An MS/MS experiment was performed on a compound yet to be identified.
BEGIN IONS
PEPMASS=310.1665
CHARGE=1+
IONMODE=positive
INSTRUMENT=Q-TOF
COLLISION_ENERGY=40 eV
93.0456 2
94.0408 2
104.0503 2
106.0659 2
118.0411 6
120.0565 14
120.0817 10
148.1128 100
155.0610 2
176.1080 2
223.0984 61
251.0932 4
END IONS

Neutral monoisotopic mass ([M+H]+): 310.1665 - 1.0073 = 309.1592 Da
20 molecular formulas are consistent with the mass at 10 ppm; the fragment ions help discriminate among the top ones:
C17H19N5O +0.9 ppm, 100%
C15H24N3O2P -4.5 ppm, 99%
C16H24ClN3O -5.1 ppm, 99%
C16H23NO5 +5.2 ppm, 98%
Since C17H19N5O explains more fragment intensity than any rival, it was chosen (+0.9 ppm, RDBE 11).
So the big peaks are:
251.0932 C14H11N4O+, loss of C3H9N
223.0984 C13H11N4+, loss of C4H9NO
148.1128 C10H14N+, loss of C7H6N4O
120.0817 C8H10N+, loss of C9H10N4O
120.0565 C6H6N3+, loss of C11H14N2O
118.0411 C6H4N3+, loss of C11H16N2O
Matched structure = 2-[ethyl(methyl)amino]-2-phenyl-N-{pyrazolo[1,5-a]pyrimidin-7-yl}acetamide, C17H19N5O, CCN(C)C(C(=O)Nc1ccnc2ccnn12)c1ccccc1
